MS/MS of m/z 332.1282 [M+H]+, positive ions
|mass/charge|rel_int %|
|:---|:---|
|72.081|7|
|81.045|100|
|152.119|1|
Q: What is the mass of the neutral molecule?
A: 331.1200
Q: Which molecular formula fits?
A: C16H18ClN5O
Q: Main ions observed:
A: 81.045 C4H5N2+; 72.081 C4H10N+
Q: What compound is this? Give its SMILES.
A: CCCN(Cc1cc[nH]n1)Cc1nnc(-c2ccccc2Cl)o1
Q: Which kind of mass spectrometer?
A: Bruker timsTOF Pro 2
Q: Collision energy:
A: 60 eV
Q: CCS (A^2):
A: 179.8
